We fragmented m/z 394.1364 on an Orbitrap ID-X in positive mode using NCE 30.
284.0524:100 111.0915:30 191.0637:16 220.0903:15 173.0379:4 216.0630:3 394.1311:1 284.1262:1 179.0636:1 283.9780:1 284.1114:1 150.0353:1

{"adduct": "[M+H]+", "formula": "C17H23N5O2S2", "fragments": "284.0524 C11H14N3O2S2+; 220.0903 C11H14N3S+; 191.0637 C10H11N2S+; 173.0379 C6H9N2O2S+; 111.0915 C6H11N2+", "smiles": "c1cscc1-c1c(C)nn(CCNS(=O)(=O)c2c(C)nn(C)c2C)c1C"}
